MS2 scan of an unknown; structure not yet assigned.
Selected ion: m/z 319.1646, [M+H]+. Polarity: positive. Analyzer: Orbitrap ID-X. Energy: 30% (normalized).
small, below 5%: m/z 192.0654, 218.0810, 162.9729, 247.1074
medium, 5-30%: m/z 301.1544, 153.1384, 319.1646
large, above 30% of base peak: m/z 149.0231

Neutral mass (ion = [M+H]+): 319.1646 - 1.0073 = 318.1573 Da.
Q: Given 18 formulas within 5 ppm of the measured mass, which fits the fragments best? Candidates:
C15H24F2N2OS -1.3 ppm, 99%
C17H22N2O4 -2.0 ppm, 99%
C8H24FN6O4P -2.3 ppm, 19%
C8H21F3N8S +3.5 ppm, 76%
C10H22N8O2S -4.1 ppm, 22%
Tie-break: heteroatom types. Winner C17H22N2O4 (-2.0 ppm, RDBE 8); runner-up C15H24F2N2OS needs more element kinds.
Explaining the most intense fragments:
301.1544 C17H21N2O3+, loss of water (H2O)
153.1384 C9H17N2+, loss of C8H6O4
149.0231 C8H5O3+, loss of C9H18N2O
Structural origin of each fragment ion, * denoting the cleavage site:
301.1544 *C(CN1CCN(C(=O)c2ccc3c(c2)OCO3)CC1)C1CC1
153.1384 *C(CN1CCN(*)CC1)C1CC1
149.0231 *C(=O)c1ccc2c(c1)OCO2
All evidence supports C17H22N2O4 with the connectivity O=C(c1ccc2c(c1)OCO2)N1CCN(CC(O)C2CC2)CC1.
